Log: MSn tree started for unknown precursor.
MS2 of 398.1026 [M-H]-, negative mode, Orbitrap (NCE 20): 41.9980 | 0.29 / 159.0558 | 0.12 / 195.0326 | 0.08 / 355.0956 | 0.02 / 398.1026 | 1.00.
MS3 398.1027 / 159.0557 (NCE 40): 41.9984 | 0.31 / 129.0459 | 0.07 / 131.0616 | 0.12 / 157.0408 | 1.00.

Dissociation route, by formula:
C19H17ClN5O3-, minus C10H10ClN3O2 gives C9H7N2O-
Formula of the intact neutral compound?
C19H18ClN5O3
Inferred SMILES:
NC(=O)N1CCc2cc(NC(=O)c3cc(N4CCNC4=O)ccc3Cl)ccc21
